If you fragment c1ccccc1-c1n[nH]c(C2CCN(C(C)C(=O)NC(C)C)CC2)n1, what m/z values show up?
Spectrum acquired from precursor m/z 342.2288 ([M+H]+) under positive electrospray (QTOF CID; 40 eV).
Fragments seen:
110.0969 (11, C7H12N+), 198.1036 (25, C12H12N3+), 212.1196 (6, C13H14N3+), 255.1618 (100, C15H19N4+)
